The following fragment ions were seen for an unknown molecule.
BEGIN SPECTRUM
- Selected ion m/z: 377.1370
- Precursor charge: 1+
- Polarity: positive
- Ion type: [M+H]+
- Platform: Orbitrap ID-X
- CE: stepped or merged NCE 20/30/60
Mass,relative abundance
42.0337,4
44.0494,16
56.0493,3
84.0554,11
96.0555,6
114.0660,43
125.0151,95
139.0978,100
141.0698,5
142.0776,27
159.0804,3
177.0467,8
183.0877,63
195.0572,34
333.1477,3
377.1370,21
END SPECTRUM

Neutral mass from [M+H]+: 377.1370 - 1.0073 = 376.1297 Da.
For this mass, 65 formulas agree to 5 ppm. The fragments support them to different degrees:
C17H21N4O4P -0.8 ppm, 100%
C18H21ClN4O3 -1.3 ppm, 100%
C10H21N10O2PS -2.7 ppm, 100%
Spectrum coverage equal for C18H21ClN4O3 and C17H21N4O4P. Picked C18H21ClN4O3, -1.3 ppm, RDBE 10.
Consistent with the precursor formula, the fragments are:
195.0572 C11H12ClO+, loss of C7H10N4O2
183.0877 C7H11N4O2+, loss of C11H11ClO
177.0467 C11H10Cl+, loss of C7H12N4O3
142.0776 C11H10+, loss of C7H12ClN4O3
139.0978 C6H11N4+, loss of C12H11ClO3
125.0151 C7H6Cl+, loss of C11H16N4O3; chlorobenzyl
96.0555 C4H6N3+, loss of C14H16ClNO3
84.0554 C3H6N3+, loss of C15H16ClNO3
44.0494 C2H6N+, loss of C16H16ClN3O3
What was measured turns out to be Cc1nnc2n1CC(C(=O)O)N(C(=O)CC(C)Cc1ccc(Cl)cc1)C2, i.e. C18H21ClN4O3.
